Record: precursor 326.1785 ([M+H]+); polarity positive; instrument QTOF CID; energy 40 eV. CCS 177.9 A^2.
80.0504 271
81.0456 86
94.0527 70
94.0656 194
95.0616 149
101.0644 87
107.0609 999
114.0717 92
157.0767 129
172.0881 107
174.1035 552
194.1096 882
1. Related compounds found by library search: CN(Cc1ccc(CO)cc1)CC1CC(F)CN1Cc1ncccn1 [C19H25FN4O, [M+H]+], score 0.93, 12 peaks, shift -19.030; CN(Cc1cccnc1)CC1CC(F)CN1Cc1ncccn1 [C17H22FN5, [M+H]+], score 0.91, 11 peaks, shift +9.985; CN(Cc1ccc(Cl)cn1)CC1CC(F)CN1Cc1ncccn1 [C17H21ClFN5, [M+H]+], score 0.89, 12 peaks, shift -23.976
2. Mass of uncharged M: 325.1703
3. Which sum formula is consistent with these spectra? C18H20FN5
4. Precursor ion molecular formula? C18H21FN5+
5. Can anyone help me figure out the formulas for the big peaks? 194.1096 C10H13FN3+; 174.1035 C10H12N3+; 107.0609 C6H7N2+
6. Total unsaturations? 11
7. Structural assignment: N#Cc1ccc(CNCC2CC(F)CN2Cc2ncccn2)cc1
8. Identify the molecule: 4-[({[(2S,4S)-4-fluoro-1-[(pyrimidin-2-yl)methyl]pyrrolidin-2-yl]methyl}amino)methyl]benzonitrile
